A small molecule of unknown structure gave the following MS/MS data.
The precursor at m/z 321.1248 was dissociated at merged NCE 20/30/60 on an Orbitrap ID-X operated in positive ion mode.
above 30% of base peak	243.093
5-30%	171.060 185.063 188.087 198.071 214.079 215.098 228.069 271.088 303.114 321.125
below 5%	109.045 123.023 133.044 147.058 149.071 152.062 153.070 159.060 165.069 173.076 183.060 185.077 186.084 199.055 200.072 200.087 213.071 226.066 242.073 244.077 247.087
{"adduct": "[M+H]+", "formula": "C16H17FN2O4", "smiles": "COC(=O)C1C(c2cccc(F)c2)c2c([nH][nH]c2=O)CC1(C)O"}
